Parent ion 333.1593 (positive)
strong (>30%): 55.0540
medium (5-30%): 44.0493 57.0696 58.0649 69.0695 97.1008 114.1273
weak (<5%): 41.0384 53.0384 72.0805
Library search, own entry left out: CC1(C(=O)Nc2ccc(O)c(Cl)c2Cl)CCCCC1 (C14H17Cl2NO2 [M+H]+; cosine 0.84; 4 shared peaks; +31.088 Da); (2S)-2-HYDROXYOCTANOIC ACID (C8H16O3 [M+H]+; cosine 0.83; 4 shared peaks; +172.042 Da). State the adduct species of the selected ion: [M+H]+. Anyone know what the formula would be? C13H24N4O4S. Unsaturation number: 4. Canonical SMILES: CC(C)CC(C)(CN)NS(=O)(=O)c1cn(C)c(=O)n(C)c1=O. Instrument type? Orbitrap ID-X. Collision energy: NCE 60.
